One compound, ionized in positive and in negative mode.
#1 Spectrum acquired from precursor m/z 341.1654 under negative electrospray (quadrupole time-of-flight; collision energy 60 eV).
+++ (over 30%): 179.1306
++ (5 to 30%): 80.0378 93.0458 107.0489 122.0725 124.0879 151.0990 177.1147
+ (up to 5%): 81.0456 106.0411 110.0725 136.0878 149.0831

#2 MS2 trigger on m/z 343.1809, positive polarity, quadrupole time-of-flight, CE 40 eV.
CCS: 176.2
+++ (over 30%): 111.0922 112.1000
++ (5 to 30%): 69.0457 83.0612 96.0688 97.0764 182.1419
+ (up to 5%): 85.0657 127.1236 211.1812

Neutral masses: 342.1727 from 341.1654 as [M-H]-; 342.1736 from 343.1809 as [M+H]+.
State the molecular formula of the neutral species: C15H26N4O3S. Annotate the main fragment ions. from the [M-H]- precursor, 179.1306 C9H15N4-, 151.0990 C7H11N4-, 124.0879 C6H10N3-, 122.0725 C6H8N3-, 93.0458 C5H5N2-. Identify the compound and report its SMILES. CCN1CCN(S(=O)(=O)CC2CCCCO2)CC1c1ncc[nH]1.
